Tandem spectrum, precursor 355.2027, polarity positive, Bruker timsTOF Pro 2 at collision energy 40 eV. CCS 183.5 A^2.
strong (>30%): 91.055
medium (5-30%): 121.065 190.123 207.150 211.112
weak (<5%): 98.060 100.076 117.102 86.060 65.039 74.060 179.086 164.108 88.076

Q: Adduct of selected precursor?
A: [M+H]+
Q: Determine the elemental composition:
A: C21H26N2O3
Q: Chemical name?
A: N-[(4-benzylmorpholin-2-yl)methyl]-2-(4-methoxyphenyl)acetamide
Q: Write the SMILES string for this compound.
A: c1(OC)ccc(CC(=O)NCC2CN(Cc3ccccc3)CCO2)cc1
